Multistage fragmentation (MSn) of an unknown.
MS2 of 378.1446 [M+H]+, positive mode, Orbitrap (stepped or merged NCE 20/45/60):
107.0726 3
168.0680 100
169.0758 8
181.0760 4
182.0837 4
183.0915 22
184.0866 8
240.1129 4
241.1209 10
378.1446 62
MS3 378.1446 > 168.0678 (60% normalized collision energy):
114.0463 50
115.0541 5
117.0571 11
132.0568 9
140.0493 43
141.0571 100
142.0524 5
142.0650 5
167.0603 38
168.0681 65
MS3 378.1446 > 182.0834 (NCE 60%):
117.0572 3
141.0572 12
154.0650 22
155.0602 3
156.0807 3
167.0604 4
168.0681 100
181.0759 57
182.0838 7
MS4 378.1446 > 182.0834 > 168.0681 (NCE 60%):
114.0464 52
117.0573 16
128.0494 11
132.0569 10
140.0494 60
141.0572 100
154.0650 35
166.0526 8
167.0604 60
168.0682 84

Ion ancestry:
C21H20N3O4+ -(C10H12NO4)-> C11H8N2+
{"formula": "C21H19N3O4", "smiles": "CC(Oc1ccc2c(c1)OCO2)C(=O)NCc1cccnc1-c1ccncc1", "name": "N-([2,4'-bipyridin]-3-ylmethyl)-2-(benzo[d][1,3]dioxol-5-yloxy)propanamide"}
